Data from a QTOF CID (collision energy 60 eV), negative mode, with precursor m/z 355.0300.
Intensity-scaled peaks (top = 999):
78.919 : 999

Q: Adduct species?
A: [M-H]-
Q: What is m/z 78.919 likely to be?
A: Br-
Q: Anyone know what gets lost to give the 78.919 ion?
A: C14H16N2O4
Q: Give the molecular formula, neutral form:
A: C14H17BrN2O4
Q: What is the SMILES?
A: O=C(O)CCN(CC1CCCO1)C(=O)c1ccncc1Br
Q: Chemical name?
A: 3-[1-(3-bromopyridin-4-yl)-N-[(oxolan-2-yl)methyl]formamido]propanoic acid
